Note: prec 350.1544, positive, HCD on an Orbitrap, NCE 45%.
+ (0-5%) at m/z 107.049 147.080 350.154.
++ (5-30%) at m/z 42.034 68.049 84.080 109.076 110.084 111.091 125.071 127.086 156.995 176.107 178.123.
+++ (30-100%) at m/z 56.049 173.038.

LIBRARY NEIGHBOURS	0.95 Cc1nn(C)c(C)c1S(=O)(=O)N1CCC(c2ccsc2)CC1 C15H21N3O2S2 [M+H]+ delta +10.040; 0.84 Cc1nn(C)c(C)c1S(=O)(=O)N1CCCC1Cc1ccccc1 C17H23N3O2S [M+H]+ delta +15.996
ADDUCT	[M+H]+
NEUTRAL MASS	349.1460
FORMULA	C17H23N3O3S
DIAGNOSTIC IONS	84.080 = tetrahydropyridinium (piperidine type)
SMILES	Cc1nn(C)c(C)c1S(=O)(=O)N1CCC(c2ccc(O)cc2)CC1
